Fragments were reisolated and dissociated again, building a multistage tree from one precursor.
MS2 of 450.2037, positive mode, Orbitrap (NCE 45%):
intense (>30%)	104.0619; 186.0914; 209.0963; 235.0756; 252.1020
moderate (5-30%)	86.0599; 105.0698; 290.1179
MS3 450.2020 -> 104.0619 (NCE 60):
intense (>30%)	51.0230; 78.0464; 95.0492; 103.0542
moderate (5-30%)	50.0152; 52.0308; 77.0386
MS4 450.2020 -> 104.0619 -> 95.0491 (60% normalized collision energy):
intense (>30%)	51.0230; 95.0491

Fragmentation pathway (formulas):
C25H28N3O5+ -(C17H20N3O5)-> C8H8+
- Which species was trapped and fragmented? [M+H]+
- Formula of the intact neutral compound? C25H27N3O5
- Connectivity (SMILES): O=C1CCC(N2Cc3c(OCc4ccc(CN5CCOCC5)cc4)cccc3C2=O)C(=O)N1
- Proper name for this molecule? Iberdomide
